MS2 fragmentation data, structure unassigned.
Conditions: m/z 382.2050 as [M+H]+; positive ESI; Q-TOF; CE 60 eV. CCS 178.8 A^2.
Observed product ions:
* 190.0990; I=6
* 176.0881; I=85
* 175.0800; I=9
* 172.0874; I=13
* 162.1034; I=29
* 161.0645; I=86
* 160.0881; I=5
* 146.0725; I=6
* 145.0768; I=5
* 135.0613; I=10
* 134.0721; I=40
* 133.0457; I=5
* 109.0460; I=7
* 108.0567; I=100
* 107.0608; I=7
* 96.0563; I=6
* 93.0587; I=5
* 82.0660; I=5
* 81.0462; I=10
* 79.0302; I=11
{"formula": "C21H24FN5O", "smiles": "Cn1cc(CCNC(=O)C2CCN(c3cnccn3)CC2)c2ccc(F)cc21", "name": "N-[2-(6-fluoro-1-methyl-1H-indol-3-yl)ethyl]-1-(pyrazin-2-yl)piperidine-4-carboxamide"}
